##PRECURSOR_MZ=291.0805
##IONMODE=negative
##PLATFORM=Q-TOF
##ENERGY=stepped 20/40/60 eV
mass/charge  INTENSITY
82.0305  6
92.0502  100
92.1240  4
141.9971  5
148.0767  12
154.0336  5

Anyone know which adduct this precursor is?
[M-H]-
Which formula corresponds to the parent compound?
C14H16N2O3S
What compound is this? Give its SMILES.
Cc1cc(CS(=O)C(C)C(=O)Nc2ccccc2)no1
